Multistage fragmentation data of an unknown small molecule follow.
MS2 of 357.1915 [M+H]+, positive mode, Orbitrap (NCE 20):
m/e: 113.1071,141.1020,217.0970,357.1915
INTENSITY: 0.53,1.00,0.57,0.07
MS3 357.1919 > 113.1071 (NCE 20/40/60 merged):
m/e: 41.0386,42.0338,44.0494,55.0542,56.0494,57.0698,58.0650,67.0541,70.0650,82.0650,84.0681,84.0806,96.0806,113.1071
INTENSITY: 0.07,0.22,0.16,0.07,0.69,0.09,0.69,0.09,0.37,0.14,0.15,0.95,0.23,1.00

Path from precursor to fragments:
C19H25N4O3+ -(C13H12N2O3)-> C6H13N2+
1. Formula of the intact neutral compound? C19H24N4O3
2. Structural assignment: O=C(NC1CCN(Cc2ccccc2)C1=O)N1CCN(C2CC2)C(=O)C1
